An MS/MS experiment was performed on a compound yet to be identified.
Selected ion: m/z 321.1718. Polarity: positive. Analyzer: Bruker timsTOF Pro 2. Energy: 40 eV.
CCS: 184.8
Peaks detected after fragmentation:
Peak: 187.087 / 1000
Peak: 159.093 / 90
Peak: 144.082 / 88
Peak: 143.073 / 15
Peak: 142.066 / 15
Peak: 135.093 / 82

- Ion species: [M+H]+
- Exact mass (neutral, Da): 320.1637
- Which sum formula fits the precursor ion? C19H21N4O+
- Fragmentation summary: 187.087 C11H11N2O+, 159.093 C10H11N2+, 144.082 C10H10N+, 135.093 C8H11N2+
- m/z 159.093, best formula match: C10H11N2+
- Fragment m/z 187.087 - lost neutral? C8H10N2
- Which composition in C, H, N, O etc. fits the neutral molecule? C19H20N4O
- Anyone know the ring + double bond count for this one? 12
- What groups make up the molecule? amide, benzene ring, pyridine, pyrazole
- Common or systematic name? 2-methyl-N-(1-methyl-4,5,6,7-tetrahydro-1H-indazol-4-yl)quinoline-4-carboxamide
- Propose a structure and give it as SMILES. Cc1cc(C(=O)NC2CCCc3c2cnn3C)c2ccccc2n1
